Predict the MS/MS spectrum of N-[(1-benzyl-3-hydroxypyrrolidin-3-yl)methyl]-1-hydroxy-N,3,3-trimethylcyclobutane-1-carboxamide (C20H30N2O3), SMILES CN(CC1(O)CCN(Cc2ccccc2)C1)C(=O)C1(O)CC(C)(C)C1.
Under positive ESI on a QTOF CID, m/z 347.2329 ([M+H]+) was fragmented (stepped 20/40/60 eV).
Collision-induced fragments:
moz = [91.0548,160.1131,172.1130,203.1550,221.1657,347.2341]
i = [51,12,32,2,5,100]
ann = ["C7H7+","C11H14N+","C12H14N+","C13H19N2+","C13H21N2O+","C20H31N2O3+"]
